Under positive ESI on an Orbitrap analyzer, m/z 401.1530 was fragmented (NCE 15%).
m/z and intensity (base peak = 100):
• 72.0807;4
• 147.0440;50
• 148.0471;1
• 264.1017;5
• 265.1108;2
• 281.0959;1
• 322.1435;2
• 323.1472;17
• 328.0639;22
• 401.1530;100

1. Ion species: [M+H]+
2. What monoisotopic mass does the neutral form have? 400.1457
3. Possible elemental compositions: C21H24N2O4S (+0.1 ppm), C24H20F4O (+1.7 ppm), C27H19F3 (+4.6 ppm); 77 CHNOPSFCl formulas within 5 ppm
4. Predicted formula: C21H24N2O4S
5. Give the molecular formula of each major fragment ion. 328.0639 C17H14NO4S+; 264.1017 C17H14NO2+; 147.0440 C9H7O2+
6. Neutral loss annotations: C4H11N (diethylamine) to 328.0639
7. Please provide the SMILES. c1(S(=O)(=O)N(CC)CC)ccc2c(c1)CCN2C(=O)c1ccc2c(c1)CCO2
